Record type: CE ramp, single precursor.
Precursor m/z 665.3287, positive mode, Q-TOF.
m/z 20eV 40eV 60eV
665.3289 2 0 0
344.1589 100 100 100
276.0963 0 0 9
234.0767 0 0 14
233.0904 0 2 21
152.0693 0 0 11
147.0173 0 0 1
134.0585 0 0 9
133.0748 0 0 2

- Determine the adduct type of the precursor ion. [2M+Na]+
- What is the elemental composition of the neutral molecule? C16H23N3O4
- What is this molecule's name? 2-{1-[3-(3-cyclopentyl-1,2,4-oxadiazol-5-yl)propanoyl]pyrrolidin-2-yl}acetic acid
- Annotation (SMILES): C1CCC(c2noc(CCC(=O)N3CCCC3CC(=O)O)n2)C1
